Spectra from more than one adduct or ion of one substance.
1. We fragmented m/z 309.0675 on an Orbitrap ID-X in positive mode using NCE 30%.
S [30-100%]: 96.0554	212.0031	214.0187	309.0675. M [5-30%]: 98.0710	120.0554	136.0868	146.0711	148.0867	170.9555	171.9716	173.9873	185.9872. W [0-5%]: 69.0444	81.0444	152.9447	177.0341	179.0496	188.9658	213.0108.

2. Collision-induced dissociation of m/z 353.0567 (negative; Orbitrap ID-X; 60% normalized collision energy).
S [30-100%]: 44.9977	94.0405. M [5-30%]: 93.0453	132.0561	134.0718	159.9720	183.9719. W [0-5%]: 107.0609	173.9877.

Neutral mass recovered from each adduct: 308.0602 from 309.0675 as [M+H]+, 308.0585 from 353.0567 as [M+HCOO]-.
- Elemental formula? C14H14Cl2N4
- MS2 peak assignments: from the [M+HCOO]- precursor, 159.9720 C6H4Cl2N-, 134.0718 C7H8N3-, 132.0561 C7H6N3-, 94.0405 C4H4N3-, 93.0453 C5H5N2-
- Assigned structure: Clc1ccc(N2CCC(Nc3cnccn3)C2)cc1Cl
